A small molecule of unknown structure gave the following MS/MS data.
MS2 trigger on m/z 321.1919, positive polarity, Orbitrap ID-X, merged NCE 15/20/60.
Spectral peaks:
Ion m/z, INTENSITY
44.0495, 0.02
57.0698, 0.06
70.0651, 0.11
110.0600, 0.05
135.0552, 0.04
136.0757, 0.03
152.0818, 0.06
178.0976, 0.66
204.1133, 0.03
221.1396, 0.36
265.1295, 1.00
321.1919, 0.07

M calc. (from [M+H]+): 321.1919 - 1.0073 = 320.1846 Da
Searched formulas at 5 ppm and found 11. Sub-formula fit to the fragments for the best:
C16H24N4O3 -0.7 ppm, 100%
C16H32O2S2 +0.8 ppm, 59%
C10H25N8O2P +2.5 ppm, 71%
Fragment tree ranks C16H24N4O3 first (-0.7 ppm, RDBE 7).
Reading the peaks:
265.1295 C12H17N4O3+, loss of butene (C4H8)
221.1396 C11H17N4O+, loss of C5H8O2 (Boc group as isobutene + CO2)
178.0976 C9H12N3O+, loss of C7H13NO2
152.0818 C7H10N3O+, loss of C9H15NO2
110.0600 C6H8NO+, loss of C10H17N3O2
70.0651 C4H8N+, loss of C12H17N3O3
57.0698 C4H9+, loss of C12H16N4O3; butyl cation
Substructure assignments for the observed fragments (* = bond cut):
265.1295 *OC(=O)N1CCN(c2nc(C3CC3)cc(=O)[nH]2)CC1
221.1396 *N1CCN(c2nc(C3CC3)cc(=O)[nH]2)CC1
152.0818 *N(*)c1nc(C2CC2)cc(=O)[nH]1
57.0698 *C(C)(C)C
So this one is tert-butyl 4-(4-cyclopropyl-6-oxo-1,6-dihydropyrimidin-2-yl)piperazine-1-carboxylate, C16H24N4O3, with SMILES CC(C)(C)OC(=O)N1CCN(c2nc(C3CC3)cc(=O)[nH]2)CC1.
